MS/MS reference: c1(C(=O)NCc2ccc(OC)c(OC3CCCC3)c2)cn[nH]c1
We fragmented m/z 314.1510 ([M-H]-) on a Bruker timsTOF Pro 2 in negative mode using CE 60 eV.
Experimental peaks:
67.0301 [12%] "C3H3N2-"
81.0346 [25%]
92.0508 [11%]
93.0355 [11%] "C6H5O-"
107.0369 [2%]
108.0454 [11%]
109.0299 [69%]
120.0459 [3%] "C7H6NO-"
134.0245 [8%]
136.0409 [100%]
148.0388 [9%] "C8H6NO2-"
150.0557 [8%] "C8H8NO2-"
CCS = 179.3
